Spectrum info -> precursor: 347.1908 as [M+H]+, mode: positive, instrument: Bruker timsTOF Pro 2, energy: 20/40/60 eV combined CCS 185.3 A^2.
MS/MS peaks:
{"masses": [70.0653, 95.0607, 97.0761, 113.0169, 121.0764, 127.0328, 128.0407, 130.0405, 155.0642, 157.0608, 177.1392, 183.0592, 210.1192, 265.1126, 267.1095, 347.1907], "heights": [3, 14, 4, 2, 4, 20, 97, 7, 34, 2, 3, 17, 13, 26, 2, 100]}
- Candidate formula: C18H26N4OS
- Output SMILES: Cc1nc(SC(C)c2nc(C3CC3)no2)n(C2CCCCC2)c1C
